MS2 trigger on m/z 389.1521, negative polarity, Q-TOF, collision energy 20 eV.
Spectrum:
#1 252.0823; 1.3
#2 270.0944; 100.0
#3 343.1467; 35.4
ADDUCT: [M+HCOO]-
FORMULA: C19H21FN2O3
PRECURSOR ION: C20H22FN2O5-
SMILES: C1CN(C(=O)c2ccc(F)c3ccccc23)CC(O)(CC(=O)NC)C1
